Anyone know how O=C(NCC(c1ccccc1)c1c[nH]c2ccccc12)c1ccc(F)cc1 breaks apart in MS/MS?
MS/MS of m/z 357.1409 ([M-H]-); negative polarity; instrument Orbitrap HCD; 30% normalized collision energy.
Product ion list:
41.998 = 0.119 [CNO-] | 128.050 = 0.055 [C9H6N-] | 132.044 = 0.103 [C8H6NO-] | 138.035 = 1.000 | 192.080 = 0.036 [C14H10N-] | 205.088 = 0.177 [C15H11N-] |
206.096 = 0.115 [C15H12N-] | 220.075 = 0.342 [C15H10NO-] | 357.139 = 0.199 [C23H18FN2O-]
